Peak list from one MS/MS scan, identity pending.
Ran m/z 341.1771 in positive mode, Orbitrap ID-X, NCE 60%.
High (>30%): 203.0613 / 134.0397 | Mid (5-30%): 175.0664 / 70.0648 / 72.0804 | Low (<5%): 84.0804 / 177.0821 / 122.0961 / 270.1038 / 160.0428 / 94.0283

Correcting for [M+H]+, the parent compound comes out at 341.1771 - 1.0073 = 340.1698 Da.
Entry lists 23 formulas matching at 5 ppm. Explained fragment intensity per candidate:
C12H29N4O3PS +0.1 ppm, 92%
C19H21FN4O -0.3 ppm, 100%
C13H29ClN4O2S -0.4 ppm, 98%
C9H19F3N10O +0.8 ppm, 75%
Rather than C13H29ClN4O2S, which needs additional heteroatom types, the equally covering C19H21FN4O is selected (-0.3 ppm, RDBE 11).
What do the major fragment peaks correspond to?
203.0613 C11H8FN2O+, loss of C8H14N2
175.0664 C10H8FN2+, loss of C9H14N2O
84.0804 C5H10N+, loss of C14H12FN3O
72.0804 C4H10N+, loss of C15H12FN3O
70.0648 C4H8N+, loss of C15H14FN3O; pyrrolinium (proline/pyrrolidine immonium)
Q: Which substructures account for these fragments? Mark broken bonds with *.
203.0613 *C(=O)c1cc(-c2ccc(F)cc2)nn1C
175.0664 *c1cc(-c2ccc(F)cc2)nn1C
84.0804 *CN1CCCC1
72.0804 *N1CCCC1
Result: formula C19H21FN4O, SMILES Cn1nc(-c2ccc(F)cc2)cc1C(=O)NCC#CCN1CCCC1
Isomers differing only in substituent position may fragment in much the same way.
